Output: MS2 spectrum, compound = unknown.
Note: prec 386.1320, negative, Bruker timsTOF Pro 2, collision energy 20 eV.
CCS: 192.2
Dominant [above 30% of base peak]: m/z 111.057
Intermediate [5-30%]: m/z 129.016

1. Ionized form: [M-H]-
2. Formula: C20H19F2N3O3
3. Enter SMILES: CCCc1nc(C(NC(=O)COc2ccc(F)cc2F)c2ccccc2)no1
4. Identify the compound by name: 2-(2,4-difluorophenoxy)-N-[phenyl(5-propyl-1,2,4-oxadiazol-3-yl)methyl]acetamide
